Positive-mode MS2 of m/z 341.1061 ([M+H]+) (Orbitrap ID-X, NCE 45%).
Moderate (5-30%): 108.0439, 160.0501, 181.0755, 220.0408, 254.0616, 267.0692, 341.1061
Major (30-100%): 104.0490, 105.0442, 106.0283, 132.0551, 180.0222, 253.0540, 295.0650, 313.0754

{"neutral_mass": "340.0994", "precursor_ion": "C17H17N4O2S+", "fragments": "313.0754 C15H13N4O2S+, 295.0650 C15H11N4OS+, 253.0540 C13H9N4S+", "neutral_losses": "C2H4 (ethylene) to 313.0754, C2H6O (ethanol) to 295.0650, C4H8O2 (C4H8O2) to 253.0540", "formula": "C17H16N4O2S", "rdbe": "12", "groups": "ester; thioether; benzene ring; pyridine", "smiles": "CCOC(=O)CSc1nnc(-c2cccnc2)n1-c1ccccc1"}
